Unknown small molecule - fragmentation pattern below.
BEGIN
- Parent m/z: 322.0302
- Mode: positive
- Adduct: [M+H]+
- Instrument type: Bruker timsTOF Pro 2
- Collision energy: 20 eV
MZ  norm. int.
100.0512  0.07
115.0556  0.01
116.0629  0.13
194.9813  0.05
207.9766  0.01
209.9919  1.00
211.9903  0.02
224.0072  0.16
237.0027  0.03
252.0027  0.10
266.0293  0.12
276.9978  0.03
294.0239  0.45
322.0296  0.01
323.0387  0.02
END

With [M+H]+ as the ion type, we get M = 322.0302 - 1.0073 = 321.0229.
Allowing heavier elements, C12H12BrN5O fits at +1.3 ppm (RDBE 9).
Interpretation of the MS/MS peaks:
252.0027 C11H11BrNO+, loss of CH2N4
224.0072 C10H11BrN+, loss of C2H2N4O
209.9919 C9H9BrN+, loss of C3H4N4O
194.9813 C9H8Br+, loss of C3H5N5O
116.0629 C9H8+, loss of C3H5BrN5O
Record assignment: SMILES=O=C(Cn1cnnn1)N1CCc2cccc(Br)c2C1; formula=C12H12BrN5O
